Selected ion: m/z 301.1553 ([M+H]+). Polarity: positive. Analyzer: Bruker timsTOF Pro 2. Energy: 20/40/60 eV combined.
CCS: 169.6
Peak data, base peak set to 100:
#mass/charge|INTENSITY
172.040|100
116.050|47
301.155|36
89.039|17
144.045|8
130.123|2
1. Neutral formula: C17H20N2O3
2. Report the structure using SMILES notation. COCC1(C)CCN(C(=O)c2cccc3ccc(O)nc23)C1
